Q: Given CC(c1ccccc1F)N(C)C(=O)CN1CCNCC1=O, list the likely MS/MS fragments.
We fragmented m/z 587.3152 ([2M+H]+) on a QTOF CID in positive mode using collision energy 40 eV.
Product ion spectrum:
Weak (<5%) | 172.1080 [C7H14N3O2+]
Medium (5-30%) | 123.0604 [C8H8F+], 113.0713 [C5H9N2O+], 85.0769 [C4H9N2+]
Strong (>30%) | 141.0664 [C6H9N2O2+]
